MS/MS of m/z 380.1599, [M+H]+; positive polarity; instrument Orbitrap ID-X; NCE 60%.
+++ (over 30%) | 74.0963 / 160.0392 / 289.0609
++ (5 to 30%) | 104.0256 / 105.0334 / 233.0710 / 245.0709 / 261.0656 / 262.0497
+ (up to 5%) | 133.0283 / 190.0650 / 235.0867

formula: C21H21N3O4
smiles: CCN(CC)C(=O)c1ccccc1NC(=O)CN1C(=O)c2ccccc2C1=O
